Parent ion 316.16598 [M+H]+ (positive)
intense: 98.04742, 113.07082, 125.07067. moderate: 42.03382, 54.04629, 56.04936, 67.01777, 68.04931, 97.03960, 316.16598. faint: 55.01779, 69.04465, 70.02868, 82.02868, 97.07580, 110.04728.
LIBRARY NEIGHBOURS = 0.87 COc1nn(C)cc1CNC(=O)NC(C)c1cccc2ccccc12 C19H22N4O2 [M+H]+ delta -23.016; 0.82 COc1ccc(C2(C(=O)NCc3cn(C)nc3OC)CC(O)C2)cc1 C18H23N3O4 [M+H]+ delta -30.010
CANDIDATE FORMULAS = C8H23FN7O3P (+1.0 ppm), C17H21N3O3 (+1.3 ppm), C16H26ClNO3 (-4.5 ppm); 17 CHNOPSFCl formulas within 5 ppm
FORMULA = C17H21N3O3
PRECURSOR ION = C17H22N3O3+
SMILES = COc1nn(C)cc1CNC(=O)C1(c2ccccc2)CC(O)C1
INSTRUMENT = Orbitrap ID-X, MSn scans merged into one pseudo-MS2
COLLISION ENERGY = NCE 15/20/40/60 merged
